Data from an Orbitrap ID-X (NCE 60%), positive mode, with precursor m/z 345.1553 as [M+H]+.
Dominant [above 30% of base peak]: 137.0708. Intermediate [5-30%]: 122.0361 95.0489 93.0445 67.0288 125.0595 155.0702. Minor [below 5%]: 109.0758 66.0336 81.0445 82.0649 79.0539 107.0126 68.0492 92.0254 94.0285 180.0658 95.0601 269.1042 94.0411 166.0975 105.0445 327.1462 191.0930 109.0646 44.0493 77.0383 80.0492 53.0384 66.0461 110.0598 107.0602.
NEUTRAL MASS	344.1485
PRECURSOR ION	C17H21N4O4+
FRAGMENTS	125.0595 C7H9O2+, 122.0361 C7H6O2+, 95.0489 C6H7O+, 81.0445 C4H5N2+, 79.0539 C6H7+, 68.0492 C4H6N+, 66.0336 C4H4N+
FORMULA	C17H20N4O4
RDBE	10
GROUPS	amide, methoxy, benzene ring, morpholine, pyrimidine
SMILES	C1CN(c2cc(C(=O)Nc3cc(OC)cc(OC)c3)ncn2)CCO1
